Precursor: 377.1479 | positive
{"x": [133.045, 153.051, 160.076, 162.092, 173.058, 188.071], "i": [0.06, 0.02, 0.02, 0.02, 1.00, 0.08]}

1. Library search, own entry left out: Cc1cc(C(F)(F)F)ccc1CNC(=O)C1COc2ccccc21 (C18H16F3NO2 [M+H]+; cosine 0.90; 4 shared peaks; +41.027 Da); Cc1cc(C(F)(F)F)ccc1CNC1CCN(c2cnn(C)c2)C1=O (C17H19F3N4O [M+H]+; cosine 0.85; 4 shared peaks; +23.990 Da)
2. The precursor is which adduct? [M+H]+
3. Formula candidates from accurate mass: C20H19F3N2O2 (+2.0 ppm), C13H22FN6O4P (-4.8 ppm), C26H17FN2 (+8.1 ppm); 114 CHNOPSFCl formulas within 10 ppm
4. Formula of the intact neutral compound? C20H19F3N2O2
5. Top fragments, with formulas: 188.071 C11H10NO2+; 173.058 C9H8F3+; 133.045 C9H6F+
6. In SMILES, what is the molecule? Cc1cc(C(F)(F)F)ccc1CNC(=O)c1ccc2c(c1)NC(=O)C2(C)C
7. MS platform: Bruker timsTOF Pro 2
8. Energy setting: 40 eV
9. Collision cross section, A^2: 198.4
